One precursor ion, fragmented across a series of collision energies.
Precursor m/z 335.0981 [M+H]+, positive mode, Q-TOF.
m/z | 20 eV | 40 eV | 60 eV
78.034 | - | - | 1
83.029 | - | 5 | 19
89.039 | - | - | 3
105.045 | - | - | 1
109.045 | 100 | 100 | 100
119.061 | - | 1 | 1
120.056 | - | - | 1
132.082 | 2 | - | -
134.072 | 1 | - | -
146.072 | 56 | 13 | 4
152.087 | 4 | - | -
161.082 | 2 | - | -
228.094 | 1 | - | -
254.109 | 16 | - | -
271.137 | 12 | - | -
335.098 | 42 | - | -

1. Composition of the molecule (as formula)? C15H15FN4O2S
2. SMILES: N#Cc1cccnc1NCCNS(=O)(=O)Cc1ccccc1F
